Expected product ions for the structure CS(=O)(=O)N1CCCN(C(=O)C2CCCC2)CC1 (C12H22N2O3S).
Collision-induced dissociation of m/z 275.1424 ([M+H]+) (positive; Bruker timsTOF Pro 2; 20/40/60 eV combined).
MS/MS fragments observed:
Ion m/z	RelativeIntensity	assignment
69.0704	34	C5H9+
97.0655	77	C6H9O+
99.0919	52	C5H11N2+
101.1076	79	C5H13N2+
179.0859	999	C6H15N2O2S+
275.1430	314	C12H23N2O3S+
CCS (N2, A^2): 155.9
